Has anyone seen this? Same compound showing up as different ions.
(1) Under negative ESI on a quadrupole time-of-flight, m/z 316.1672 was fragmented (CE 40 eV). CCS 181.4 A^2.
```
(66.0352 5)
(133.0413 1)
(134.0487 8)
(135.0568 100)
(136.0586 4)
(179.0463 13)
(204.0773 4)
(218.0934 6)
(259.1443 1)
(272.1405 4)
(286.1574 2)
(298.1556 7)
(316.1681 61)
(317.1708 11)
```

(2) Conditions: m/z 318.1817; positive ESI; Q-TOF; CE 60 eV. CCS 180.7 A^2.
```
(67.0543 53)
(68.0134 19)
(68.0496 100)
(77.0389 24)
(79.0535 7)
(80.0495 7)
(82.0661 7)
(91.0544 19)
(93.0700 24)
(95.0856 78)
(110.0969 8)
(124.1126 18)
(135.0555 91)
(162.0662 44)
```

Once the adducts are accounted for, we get 317.1745 from 316.1672 as [M-H]-; 317.1744 from 318.1817 as [M+H]+.
Question: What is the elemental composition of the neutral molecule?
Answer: C17H23N3O3
Question: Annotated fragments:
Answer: from the [M+H]+ precursor, 162.0662 C8H8N3O+; 135.0555 C7H7N2O+; 95.0856 C7H11+; 68.0496 C4H6N+; 67.0543 C5H7+
Question: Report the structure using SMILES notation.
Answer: O=C(c1cc(=O)[nH]c(C2CC2)n1)N1CCOC2(CCCCC2)C1
